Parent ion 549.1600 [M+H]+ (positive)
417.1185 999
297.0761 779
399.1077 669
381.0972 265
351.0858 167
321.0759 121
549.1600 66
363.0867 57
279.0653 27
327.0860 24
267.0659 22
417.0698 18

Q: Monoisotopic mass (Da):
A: 548.1530
Q: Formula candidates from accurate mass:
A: C27H27ClF2N2O6 (+0.3 ppm), C24H24N10O2S2 (+0.4 ppm), C26H28O13 (-0.5 ppm), C15H30F2N2O17 (+2.7 ppm), C14H32Cl2F2N8O6S (+3.0 ppm); 337 CHNOPSFCl formulas within 5 ppm
Q: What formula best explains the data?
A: C26H28O13
Q: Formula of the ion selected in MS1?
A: C26H29O13+
Q: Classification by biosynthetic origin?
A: Shikimates and Phenylpropanoids / Isoflavonoids / Isoflavones
Q: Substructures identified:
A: phenol; alcohol; glycoside; benzene ring
Q: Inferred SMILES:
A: O=c1c(-c2ccc(O)cc2)coc2c(C3OC(COC4OCC(O)C(O)C4O)C(O)C(O)C3O)c(O)ccc12
Q: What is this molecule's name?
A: Puerarin 6''-O-xyloside
Q: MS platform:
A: Orbitrap ID-X
Q: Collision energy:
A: NCE 30%
